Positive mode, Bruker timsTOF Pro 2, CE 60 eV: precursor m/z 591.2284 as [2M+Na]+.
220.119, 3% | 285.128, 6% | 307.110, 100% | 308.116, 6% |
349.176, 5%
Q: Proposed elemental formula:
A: C13H20N2O3S
